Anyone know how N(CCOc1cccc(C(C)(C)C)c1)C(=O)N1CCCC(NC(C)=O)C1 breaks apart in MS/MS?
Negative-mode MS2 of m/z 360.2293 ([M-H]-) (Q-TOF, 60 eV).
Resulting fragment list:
133.0656=560
134.0730=353
139.0870=38
141.1036=66
149.0974=1000
Collision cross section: 194.0
